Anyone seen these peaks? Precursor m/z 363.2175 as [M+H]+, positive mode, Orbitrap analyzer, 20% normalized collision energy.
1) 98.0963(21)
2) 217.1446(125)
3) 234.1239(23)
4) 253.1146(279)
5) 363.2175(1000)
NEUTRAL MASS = 362.2107
CANDIDATE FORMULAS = C12H24F2N10O (-0.1 ppm), C22H26N4O (-1.2 ppm), C15H23FN10 (+3.0 ppm), C19H35FOS2 (-3.1 ppm); 18 CHNOPSFCl formulas within 5 ppm
FORMULA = C22H26N4O
NAME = 1-(3-{3-ETHYL-3H-IMIDAZO[4,5-B]PYRIDIN-2-YL}PYRROLIDIN-1-YL)-4-PHENYLBUTAN-1-ONE
SMILES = c12ncccc1nc(C1CCN(C(=O)CCCc3ccccc3)C1)n2CC
